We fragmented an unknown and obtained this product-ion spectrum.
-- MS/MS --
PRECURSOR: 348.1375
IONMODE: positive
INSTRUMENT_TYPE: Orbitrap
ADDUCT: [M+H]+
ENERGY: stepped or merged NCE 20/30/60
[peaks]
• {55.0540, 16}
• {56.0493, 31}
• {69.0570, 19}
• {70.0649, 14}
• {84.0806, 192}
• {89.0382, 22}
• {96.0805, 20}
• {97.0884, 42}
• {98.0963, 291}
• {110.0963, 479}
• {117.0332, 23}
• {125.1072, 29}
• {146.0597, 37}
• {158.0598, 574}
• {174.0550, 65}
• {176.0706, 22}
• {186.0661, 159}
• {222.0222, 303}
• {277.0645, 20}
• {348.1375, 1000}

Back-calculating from [M+H]+, 348.1375 - 1.0073 yields a neutral mass of 347.1302 Da.
We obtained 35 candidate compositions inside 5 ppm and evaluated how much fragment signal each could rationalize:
C17H21N3O3S -0.4 ppm, 100%
C15H15F2N7O -1.1 ppm, 96%
C17H18F5NO -1.8 ppm, 82%
C17H19ClFN5 -3.1 ppm, 94%
Highest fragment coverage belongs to C17H21N3O3S, which deviates by -0.4 ppm and has RDBE 9.
Sub-formulas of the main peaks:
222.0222 C10H8NO3S+, loss of C7H14N2
158.0598 C10H8NO+, loss of C7H14N2O2S
146.0597 C9H8NO+, loss of C8H14N2O2S
110.0963 C7H12N+, loss of C10H10N2O3S
98.0963 C6H12N+, loss of C11H10N2O3S
97.0884 C6H11N+, loss of C11H11N2O3S
84.0806 C5H10N+, loss of C12H12N2O3S
56.0493 C3H6N+, loss of C14H16N2O3S
Substructures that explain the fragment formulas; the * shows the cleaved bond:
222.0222 *S(=O)(=O)c1ccc(-c2coc(C)n2)cc1
158.0598 *c1ccc(-c2coc(C)n2)cc1
146.0597 *c1ccc(-c2coc(*)n2)cc1
110.0963 *CC(C*)N1CCCC1
Result: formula C17H21N3O3S, SMILES Cc1nc(-c2ccc(S(=O)(=O)N3CC(N4CCCC4)C3)cc2)co1
